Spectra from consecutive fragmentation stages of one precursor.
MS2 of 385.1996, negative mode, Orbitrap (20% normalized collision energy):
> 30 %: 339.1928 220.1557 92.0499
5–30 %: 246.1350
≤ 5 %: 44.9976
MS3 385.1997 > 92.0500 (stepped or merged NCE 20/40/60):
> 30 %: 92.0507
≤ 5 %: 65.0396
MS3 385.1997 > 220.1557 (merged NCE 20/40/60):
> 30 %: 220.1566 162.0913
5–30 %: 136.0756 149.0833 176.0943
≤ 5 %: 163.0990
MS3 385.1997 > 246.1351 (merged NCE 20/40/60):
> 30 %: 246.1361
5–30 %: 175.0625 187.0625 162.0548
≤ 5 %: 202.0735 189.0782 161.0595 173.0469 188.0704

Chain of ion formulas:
C19H25N6O3- -(C13H19N5O3)-> C6H6N-
C19H25N6O3- -(C8H7NO3)-> C11H18N5-
C19H25N6O3- -(C7H9NO2)-> C12H16N5O-
{"adduct": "[M+HCOO]-", "formula": "C18H24N6O", "smiles": "Cc1nc(N2CCN(C)CC2)nc(C)c1NC(=O)Nc1ccccc1"}
